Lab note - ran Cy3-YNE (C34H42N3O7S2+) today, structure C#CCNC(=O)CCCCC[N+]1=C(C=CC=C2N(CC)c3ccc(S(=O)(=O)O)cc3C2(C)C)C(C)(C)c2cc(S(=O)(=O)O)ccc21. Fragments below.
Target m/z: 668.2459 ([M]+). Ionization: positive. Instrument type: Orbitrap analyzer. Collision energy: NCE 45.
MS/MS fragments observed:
56.0493, 11 (C3H6N+)
70.0649, 10 (C4H8N+)
110.0599, 10 (C6H8NO+)
152.1069, 100 (C9H14NO+)
195.1045, 28
196.1124, 15
211.1360, 13
252.0695, 48 (C12H14NO3S+)
276.0699, 18 (C14H14NO3S+)
278.0855, 10 (C14H16NO3S+)
292.0647, 15
292.1016, 14 (C15H18NO3S+)
